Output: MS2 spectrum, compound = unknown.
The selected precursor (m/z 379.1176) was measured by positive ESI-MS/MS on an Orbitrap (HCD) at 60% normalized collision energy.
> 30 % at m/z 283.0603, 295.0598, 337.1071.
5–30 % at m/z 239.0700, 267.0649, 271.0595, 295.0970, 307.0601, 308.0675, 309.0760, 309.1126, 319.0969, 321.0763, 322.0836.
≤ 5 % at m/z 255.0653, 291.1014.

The [M+H]+ assignment implies a neutral mass of 379.1176 - 1.0073 = 378.1103 Da.
The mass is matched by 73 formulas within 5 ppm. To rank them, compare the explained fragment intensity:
C22H18O6 0.0 ppm, 100%
C14H19F5O6 +0.4 ppm, 100%
C20H20F2O3S +0.5 ppm, 100%
C12H16F2N6O6 +1.0 ppm, 100%
C14H22N2O8S +1.7 ppm, 100%
Tie-break: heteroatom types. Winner C22H18O6 (0.0 ppm, RDBE 14); runner-up C14H19F5O6 needs more element kinds.
Key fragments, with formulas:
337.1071 C20H17O5+, loss of ketene (C2H2O)
322.0836 C19H14O5+, loss of C3H5O
319.0969 C20H15O4+, loss of acetic acid (C2H4O2)
309.0760 C18H13O5+, loss of C4H6O
308.0675 C18H12O5+, loss of C4H7O
307.0601 C18H11O5+, loss of C4H8O
295.0598 C17H11O5+, loss of C5H8O
283.0603 C16H11O5+, loss of C6H8O
267.0649 C16H11O4+, loss of C6H8O2
It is Alpinumisoflavone acetate, C22H18O6; SMILES string CC(=O)Oc1ccc(-c2coc3cc4c(c(O)c3c2=O)C=CC(C)(C)O4)cc1.
Compound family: Phenylpropanoids and polyketides > Isoflavonoids
